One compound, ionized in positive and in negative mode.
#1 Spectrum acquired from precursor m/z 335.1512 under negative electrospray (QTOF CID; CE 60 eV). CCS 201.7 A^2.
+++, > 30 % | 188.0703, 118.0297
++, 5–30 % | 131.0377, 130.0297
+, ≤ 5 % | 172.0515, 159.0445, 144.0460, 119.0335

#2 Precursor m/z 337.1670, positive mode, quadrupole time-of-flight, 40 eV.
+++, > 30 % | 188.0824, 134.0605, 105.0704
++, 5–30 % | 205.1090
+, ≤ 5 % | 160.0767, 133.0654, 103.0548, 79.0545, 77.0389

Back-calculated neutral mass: 336.1585 from 335.1512 as [M-H]-; 336.1597 from 337.1670 as [M+H]+.
FORMULA	C19H20N4O2
FRAGMENTS	from the [M+H]+ precursor, 205.1090 C10H13N4O+; 188.0824 C10H10N3O+; 160.0767 C10H10NO+; 134.0605 C8H8NO+; 105.0704 C8H9+
SMILES	COc1ccc(-c2nc(CNC(=O)Cc3ccccc3C)n[nH]2)cc1
